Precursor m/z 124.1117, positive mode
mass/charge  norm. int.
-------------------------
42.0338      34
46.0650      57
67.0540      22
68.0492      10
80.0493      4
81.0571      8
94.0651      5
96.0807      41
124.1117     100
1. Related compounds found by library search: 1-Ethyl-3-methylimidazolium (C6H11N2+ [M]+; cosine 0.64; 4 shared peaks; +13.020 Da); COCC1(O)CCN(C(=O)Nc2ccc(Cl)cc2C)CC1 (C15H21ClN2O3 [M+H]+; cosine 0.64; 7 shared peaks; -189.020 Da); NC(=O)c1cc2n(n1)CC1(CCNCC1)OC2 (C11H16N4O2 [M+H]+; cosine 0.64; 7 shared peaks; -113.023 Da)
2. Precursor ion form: [M+H-H2O]+
3. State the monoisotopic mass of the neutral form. 141.1154
4. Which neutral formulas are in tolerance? C8H15NO (-2.7 ppm)
5. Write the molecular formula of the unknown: C8H15NO
6. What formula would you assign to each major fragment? 96.0807 C6H10N+, 94.0651 C6H8N+, 81.0571 C5H7N+, 80.0493 C5H6N+, 68.0492 C4H6N+, 67.0540 C5H7+, 42.0338 C2H4N+
7. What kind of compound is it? Alkaloids and derivatives / Tropane alkaloids
8. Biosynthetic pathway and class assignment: Alkaloids; Ornithine alkaloids; Tropane alkaloids
9. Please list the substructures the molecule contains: alcohol, tertiary amine, piperidine, pyrrolidine
10. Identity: Tropine
11. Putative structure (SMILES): CN1C2CCC1CC(O)C2
12. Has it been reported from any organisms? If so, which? Duboisia myoporoides, Datura inoxia, Hyoscyamus albus, among others
13. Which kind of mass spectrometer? Orbitrap ID-X, MSn scans merged into one pseudo-MS2
14. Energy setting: NCE 20/40/45/60 merged
